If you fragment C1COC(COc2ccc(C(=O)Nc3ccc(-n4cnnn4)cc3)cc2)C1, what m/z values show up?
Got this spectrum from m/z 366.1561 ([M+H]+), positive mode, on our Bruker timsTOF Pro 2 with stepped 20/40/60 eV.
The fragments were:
338.1504 (194), 254.0928 (111), 205.0866 (745, C12H13O3+), 134.0716 (62), 132.0569 (45), 121.0288 (999, C7H5O2+), 93.0341 (136, C6H5O+), 85.0651 (189, C5H9O+)
